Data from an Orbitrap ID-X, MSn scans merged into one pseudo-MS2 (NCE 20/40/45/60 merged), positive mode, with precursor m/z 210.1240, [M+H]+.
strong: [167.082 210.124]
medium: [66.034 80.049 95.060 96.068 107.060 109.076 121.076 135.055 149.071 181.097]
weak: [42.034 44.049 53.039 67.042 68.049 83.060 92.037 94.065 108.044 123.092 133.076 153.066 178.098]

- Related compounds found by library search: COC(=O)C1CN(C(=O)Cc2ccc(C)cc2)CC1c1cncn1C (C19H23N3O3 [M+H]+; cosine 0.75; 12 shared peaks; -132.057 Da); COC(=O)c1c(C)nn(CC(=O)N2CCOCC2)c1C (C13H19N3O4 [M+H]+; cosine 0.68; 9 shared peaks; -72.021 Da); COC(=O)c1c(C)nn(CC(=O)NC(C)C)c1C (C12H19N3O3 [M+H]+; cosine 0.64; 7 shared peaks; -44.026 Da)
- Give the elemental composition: C10H15N3O2
- Annotate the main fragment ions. 167.082 C8H11N2O2+; 135.055 C7H7N2O+; 109.076 C6H9N2+
- List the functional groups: ester; methoxy; secondary amine; pyrrolidine; imidazole
- Structure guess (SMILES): COC(=O)C1CNCC1c1cncn1C
